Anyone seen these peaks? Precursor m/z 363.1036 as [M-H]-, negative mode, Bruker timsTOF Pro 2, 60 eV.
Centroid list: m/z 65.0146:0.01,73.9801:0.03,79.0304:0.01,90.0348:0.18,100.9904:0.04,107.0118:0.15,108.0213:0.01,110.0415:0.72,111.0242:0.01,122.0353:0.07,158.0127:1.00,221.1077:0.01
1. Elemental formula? C17H18ClFN4O2
2. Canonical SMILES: Cn1ncc(N2CCC(C(=O)Nc3cccc(F)c3)CC2)c(Cl)c1=O
3. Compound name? 1-(5-chloro-1-methyl-6-oxo-1,6-dihydropyridazin-4-yl)-N-(3-fluorophenyl)piperidine-4-carboxamide
